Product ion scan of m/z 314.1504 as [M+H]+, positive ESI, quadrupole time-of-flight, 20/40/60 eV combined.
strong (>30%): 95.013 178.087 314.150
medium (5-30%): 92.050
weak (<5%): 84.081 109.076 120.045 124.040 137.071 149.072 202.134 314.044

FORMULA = C17H19N3O3
SMILES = c1cc(C(=O)N2CCC(NC(=O)c3cccc(C)n3)CC2)co1
